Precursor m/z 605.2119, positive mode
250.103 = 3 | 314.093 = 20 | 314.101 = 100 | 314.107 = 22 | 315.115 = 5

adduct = [2M+Na]+
formula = C16H13N5O
fragments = 314.101 C16H13N5NaO+
instrument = Bruker timsTOF Pro 2
collision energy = 20 eV
ccs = 236.7
